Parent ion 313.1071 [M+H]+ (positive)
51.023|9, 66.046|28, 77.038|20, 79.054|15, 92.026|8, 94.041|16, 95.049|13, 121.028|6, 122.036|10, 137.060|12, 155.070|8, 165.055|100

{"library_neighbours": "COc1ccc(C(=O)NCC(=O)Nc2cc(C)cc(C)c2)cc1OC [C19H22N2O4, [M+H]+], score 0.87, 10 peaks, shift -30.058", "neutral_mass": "312.0998", "candidate_formulas": "C18H16O5 (+0.2 ppm), C9H18FN4O5P (-0.2 ppm), C10H17F5O5 (+0.7 ppm), C19H12N4O (-4.1 ppm); 27 CHNOPSFCl formulas within 5 ppm", "formula": "C18H16O5", "smiles": "COc1ccc(C(=O)CC2OC(=O)c3ccccc32)cc1OC", "instrument": "Orbitrap ID-X, MSn scans merged into one pseudo-MS2", "collision_energy": "merged NCE 15/20/40/60"}
